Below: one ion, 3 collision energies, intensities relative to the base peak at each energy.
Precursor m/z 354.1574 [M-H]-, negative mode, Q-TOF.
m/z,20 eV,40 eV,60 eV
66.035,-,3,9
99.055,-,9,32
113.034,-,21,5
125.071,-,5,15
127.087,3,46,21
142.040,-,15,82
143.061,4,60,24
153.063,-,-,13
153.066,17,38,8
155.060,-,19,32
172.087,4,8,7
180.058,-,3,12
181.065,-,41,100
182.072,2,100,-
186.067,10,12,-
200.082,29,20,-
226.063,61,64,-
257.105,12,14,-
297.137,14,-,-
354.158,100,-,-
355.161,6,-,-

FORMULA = C18H21N5O3
SMILES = CNC(=O)C1CCCN1C(=O)CNC(=O)c1cc(-n2cccc2)ccn1
